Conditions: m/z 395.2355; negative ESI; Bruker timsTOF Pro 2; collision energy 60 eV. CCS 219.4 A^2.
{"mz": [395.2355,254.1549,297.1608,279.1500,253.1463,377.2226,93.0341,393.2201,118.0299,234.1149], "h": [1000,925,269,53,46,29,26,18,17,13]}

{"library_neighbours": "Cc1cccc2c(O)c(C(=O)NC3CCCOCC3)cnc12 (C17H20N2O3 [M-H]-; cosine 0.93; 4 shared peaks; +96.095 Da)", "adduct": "[M-H]-", "neutral_mass": "396.2413", "formula": "C24H32N2O3", "precursor_ion": "C24H31N2O3-", "fragments": "297.1608 C18H21N2O2-; 279.1500 C18H19N2O-; 254.1549 C17H20NO-; 253.1463 C17H19NO-", "rdbe": "10", "groups": "amide; alcohol; benzene ring", "smiles": "O=C(NC1CCC(O)CC1)c1ccc(NC(=O)C23CC4CC(CC(C4)C2)C3)cc1"}
